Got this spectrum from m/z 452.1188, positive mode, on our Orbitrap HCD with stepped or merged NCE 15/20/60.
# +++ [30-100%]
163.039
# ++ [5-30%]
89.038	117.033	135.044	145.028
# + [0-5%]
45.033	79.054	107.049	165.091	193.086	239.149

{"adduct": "[M+NH4]+", "formula": "C20H18O11", "fragments": "163.039 C9H7O3+; 145.028 C9H5O2+; 135.044 C8H7O2+", "np_class": "Shikimates and Phenylpropanoids / Phenylpropanoids (C6-C3)", "groups": "carboxylic acid; ester; phenol; alcohol; benzene ring", "name": "Fukinolic acid", "smiles": "O=C(C=Cc1ccc(O)c(O)c1)OC(C(=O)O)C(O)(Cc1ccc(O)c(O)c1)C(=O)O", "main_family": "Ranunculaceae"}
